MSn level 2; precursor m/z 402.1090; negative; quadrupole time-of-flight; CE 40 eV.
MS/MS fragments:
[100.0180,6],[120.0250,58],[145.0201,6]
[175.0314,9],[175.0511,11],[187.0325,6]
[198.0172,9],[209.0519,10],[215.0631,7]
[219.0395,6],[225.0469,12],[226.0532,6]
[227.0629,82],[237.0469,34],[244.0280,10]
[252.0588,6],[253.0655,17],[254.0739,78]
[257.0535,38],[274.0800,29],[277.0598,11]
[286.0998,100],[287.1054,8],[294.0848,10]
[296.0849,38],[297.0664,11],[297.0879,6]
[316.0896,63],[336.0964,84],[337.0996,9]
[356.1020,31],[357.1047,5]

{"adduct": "[M+HCOO]-", "formula": "C16H15F4N3O2", "smiles": "CC(=O)NC1CCC(C(F)(F)F)N(C(=O)c2ccc(F)c(C#N)c2)C1", "name": "N-[1-(3-cyano-4-fluorobenzoyl)-6-(trifluoromethyl)piperidin-3-yl]acetamide"}
